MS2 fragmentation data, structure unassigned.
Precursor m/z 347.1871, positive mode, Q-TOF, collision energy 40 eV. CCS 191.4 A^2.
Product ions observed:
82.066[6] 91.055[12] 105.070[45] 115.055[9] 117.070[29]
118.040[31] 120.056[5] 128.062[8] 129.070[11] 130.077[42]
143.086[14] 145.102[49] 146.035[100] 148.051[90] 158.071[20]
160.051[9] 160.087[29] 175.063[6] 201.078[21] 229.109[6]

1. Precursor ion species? [M+H]+
2. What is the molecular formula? C21H22N4O
3. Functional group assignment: amide; benzene ring; pyridine; pyrazole
4. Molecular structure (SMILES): Cc1ccccc1C1CC(N(C(=O)c2cnc3[nH]ncc3c2)C2CC2)C1
